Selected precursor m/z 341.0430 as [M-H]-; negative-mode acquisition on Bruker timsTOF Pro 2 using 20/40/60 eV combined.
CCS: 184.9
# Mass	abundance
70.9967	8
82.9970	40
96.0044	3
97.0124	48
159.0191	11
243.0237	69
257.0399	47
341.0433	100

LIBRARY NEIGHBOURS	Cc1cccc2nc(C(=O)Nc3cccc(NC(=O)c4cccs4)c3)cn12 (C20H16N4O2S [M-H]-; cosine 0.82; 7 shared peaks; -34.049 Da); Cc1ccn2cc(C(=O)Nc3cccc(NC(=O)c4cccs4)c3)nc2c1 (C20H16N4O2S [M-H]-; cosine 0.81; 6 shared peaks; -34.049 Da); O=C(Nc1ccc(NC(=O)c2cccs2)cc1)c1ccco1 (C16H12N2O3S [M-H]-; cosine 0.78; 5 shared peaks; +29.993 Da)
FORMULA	C17H14N2O2S2
FRAGMENTS	257.0399 C13H9N2O2S-, 243.0237 C12H7N2O2S-, 159.0191 C8H3N2O2-, 97.0124 C5H5S-, 82.9970 C4H3S-
SMILES	Cc1ccsc1C(=O)Nc1ccc(NC(=O)c2cccs2)cc1
NAME	3-methyl-N-[4-(thiophene-2-amido)phenyl]thiophene-2-carboxamide
